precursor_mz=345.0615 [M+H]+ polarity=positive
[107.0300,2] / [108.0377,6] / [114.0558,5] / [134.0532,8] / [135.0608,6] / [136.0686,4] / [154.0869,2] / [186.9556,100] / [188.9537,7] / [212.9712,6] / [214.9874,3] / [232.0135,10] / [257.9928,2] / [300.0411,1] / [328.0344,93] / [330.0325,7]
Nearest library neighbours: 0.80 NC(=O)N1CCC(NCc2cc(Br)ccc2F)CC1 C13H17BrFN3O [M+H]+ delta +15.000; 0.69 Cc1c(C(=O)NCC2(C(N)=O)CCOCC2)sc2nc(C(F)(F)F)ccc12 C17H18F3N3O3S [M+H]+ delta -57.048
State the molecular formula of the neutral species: C14H18BrFN2O2
Compound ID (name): N-[3-(4-bromo-2-fluorophenyl)propyl]-2-methylbutanediamide
Candidate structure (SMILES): CC(CC(N)=O)C(=O)NCCCc1ccc(Br)cc1F
Which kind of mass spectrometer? Bruker timsTOF Pro 2
Which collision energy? 20/40/60 eV combined
Collision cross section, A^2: 167.4
